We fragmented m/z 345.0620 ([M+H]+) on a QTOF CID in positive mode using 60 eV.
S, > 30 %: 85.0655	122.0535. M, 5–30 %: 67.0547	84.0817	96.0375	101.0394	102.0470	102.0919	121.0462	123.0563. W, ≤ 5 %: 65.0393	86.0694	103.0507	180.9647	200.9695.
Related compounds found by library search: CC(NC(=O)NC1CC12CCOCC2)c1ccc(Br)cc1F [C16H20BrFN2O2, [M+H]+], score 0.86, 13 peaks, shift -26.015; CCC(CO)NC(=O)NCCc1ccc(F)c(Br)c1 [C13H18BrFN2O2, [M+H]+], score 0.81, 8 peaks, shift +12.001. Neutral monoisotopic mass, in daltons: 344.0536. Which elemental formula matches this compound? C14H18BrFN2O2. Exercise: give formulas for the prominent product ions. 180.9647 C8H6Br+, 122.0535 C8H7F+, 121.0462 C8H6F+, 102.0919 C5H12NO+, 96.0375 C6H5F+, 85.0655 C5H9O+, 84.0817 C5H10N+, 67.0547 C5H7+. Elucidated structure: O=C(NCCc1cc(Br)ccc1F)NC1CCCOC1. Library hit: 3-[2-(5-bromo-2-fluorophenyl)ethyl]-1-(oxan-3-yl)urea.
